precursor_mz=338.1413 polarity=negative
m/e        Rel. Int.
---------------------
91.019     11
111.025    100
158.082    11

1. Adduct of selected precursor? [M-H]-
2. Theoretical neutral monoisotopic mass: 339.1482
3. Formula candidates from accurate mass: C17H22FNO5 (+1.1 ppm), C14H23F2NO6 (-2.3 ppm), C12H23ClFN5O3 (+3.6 ppm), C18H23F2NOS (+5.1 ppm), C17H25NO4S (-5.5 ppm); 46 CHNOPSFCl formulas within 10 ppm
4. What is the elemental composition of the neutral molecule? C17H22FNO5
5. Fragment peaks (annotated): 158.082 C7H12NO3-, 111.025 C6H4FO-, 91.019 C6H3O-
6. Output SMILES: O=C(O)CN(C(=O)CCCOc1ccccc1F)C1CCOCC1
7. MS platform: Bruker timsTOF Pro 2
8. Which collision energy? 60 eV
9. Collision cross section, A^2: 183.2
